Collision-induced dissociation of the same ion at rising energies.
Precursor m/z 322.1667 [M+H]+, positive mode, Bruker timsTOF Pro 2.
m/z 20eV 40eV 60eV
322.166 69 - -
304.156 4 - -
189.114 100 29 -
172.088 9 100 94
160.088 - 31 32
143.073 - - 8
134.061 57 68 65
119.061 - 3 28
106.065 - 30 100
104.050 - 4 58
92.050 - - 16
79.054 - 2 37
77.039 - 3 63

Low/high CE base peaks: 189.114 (C10H13N4+) / 106.065 (C7H8N+).
State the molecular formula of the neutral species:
C18H19N5O
Canonical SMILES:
Cc1ccc(CC(=O)NCCc2nc(-c3ccccc3)n[nH]2)cn1
